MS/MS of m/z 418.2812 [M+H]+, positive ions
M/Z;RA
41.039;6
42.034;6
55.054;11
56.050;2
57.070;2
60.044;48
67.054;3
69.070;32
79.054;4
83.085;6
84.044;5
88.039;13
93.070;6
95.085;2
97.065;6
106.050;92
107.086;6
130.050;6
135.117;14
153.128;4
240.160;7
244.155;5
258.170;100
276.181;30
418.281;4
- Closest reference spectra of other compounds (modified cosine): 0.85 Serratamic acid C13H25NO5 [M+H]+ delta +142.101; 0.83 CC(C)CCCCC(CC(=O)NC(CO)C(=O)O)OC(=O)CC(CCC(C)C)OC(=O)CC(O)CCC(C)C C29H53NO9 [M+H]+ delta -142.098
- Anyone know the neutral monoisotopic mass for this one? 417.2727
- Formula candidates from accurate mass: C20H37F2N5S (+0.4 ppm), C14H37ClFN9O2 (-0.8 ppm), C21H39NO7 (+3.0 ppm); 16 CHNOPSFCl formulas within 5 ppm
- Which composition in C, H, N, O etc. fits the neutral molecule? C21H39NO7
- What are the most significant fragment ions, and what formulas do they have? 276.181 C13H26NO5+; 258.170 C13H24NO4+; 135.117 C10H15+; 106.050 C3H8NO3+; 88.039 C3H6NO2+; 69.070 C5H9+; 60.044 C2H6NO+; 55.054 C4H7+
- 2D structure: CC(C)CCCCC(CC(=O)NC(CO)C(=O)O)OC(=O)CC(O)CCC(C)C
- Instrument: Orbitrap ID-X, MSn scans merged into one pseudo-MS2
- Energy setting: NCE 15/20/40/60 merged
